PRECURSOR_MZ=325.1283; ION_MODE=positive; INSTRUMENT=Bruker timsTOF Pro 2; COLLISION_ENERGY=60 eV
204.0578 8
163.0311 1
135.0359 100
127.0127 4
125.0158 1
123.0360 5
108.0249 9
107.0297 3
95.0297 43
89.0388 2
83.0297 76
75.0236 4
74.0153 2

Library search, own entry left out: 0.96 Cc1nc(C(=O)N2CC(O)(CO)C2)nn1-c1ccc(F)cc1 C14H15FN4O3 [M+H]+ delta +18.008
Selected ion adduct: [M+H]+
Write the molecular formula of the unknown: C15H15F3N4O
Major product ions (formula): 108.0249 C6H3FN+, 95.0297 C6H4F+, 83.0297 C5H4F+
List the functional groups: amide; benzene ring; aryl fluoride
Resolved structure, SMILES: Cc1nc(C(=O)N(CC(F)F)C2CC2)nn1-c1ccc(F)cc1
